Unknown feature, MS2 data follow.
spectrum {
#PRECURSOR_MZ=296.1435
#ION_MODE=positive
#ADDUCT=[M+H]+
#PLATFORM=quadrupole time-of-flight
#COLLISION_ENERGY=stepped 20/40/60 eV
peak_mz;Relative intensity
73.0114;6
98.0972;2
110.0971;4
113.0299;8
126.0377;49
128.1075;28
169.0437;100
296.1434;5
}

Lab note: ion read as [M+H]+, so M = 296.1435 - 1.0073 = 295.1362 Da.
The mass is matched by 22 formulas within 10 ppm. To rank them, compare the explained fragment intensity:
C14H21N3O2S +2.6 ppm, 97%
C9H22ClN7S +5.5 ppm, 83%
C13H23ClFNO3 +4.0 ppm, 68%
Going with C14H21N3O2S here - most fragments fit it, +2.6 ppm off, RDBE 6.
Fragment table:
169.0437 C7H9N2OS+, loss of C7H13NO
128.1075 C7H14NO+, loss of C7H8N2OS
126.0377 C6H8NS+, loss of C8H14N2O2
113.0299 C5H7NS+, loss of C9H15N2O2
110.0971 C7H12N+, loss of C7H10N2O2S
Confirmed: Cc1csc(CCNC(=O)N2CCC3(CCO3)CC2)n1 (C14H21N3O2S).
